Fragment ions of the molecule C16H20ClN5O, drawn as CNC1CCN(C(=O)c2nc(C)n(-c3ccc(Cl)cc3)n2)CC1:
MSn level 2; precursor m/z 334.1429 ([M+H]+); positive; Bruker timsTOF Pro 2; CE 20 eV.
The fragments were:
Strong [>30%] | 251.0696; 334.1432
Medium [5-30%] | 84.0810; 220.0275; 303.1017
Weak [<5%] | 249.0533; 316.1323
Ion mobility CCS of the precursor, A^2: 181.1
